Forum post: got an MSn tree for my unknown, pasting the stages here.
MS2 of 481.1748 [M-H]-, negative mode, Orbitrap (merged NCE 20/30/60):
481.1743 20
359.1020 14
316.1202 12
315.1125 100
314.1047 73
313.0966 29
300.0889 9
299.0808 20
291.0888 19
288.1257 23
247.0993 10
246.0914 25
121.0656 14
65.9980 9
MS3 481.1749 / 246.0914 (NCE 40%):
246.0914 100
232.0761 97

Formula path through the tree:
C29H25N2O5-, minus C12H13NO4 gives C17H12NO-
formula	C29H26N2O5
smiles	Cc1noc(-c2ccc(-c3ccc(C4(C(=O)O)CC4)cc3)cc2)c1NC(=O)OC(C)c1ccccc1
